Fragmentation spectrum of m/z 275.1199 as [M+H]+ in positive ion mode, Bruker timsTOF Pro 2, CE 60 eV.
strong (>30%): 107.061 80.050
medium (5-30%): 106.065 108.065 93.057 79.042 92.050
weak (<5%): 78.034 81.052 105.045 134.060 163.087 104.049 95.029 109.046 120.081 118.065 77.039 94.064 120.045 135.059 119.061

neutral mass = 274.1118
precursor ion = C15H16FN2O2+
fragments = 107.061 C6H7N2+, 93.057 C6H7N+, 92.050 C6H6N+, 80.050 C5H6N+, 79.042 C5H5N+, 78.034 C5H4N+
formula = C15H15FN2O2
smiles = CC(Oc1cccc(F)c1)C(=O)NCc1cccnc1
